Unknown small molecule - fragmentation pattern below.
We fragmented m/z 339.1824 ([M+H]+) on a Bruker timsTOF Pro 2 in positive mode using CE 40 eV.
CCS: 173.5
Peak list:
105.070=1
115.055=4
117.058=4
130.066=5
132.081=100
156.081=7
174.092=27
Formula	C19H22N4O2
Smiles	c1ccc2c(c1)C(NC(=O)CCC1(CCC#C)N=N1)CCN2C(C)=O
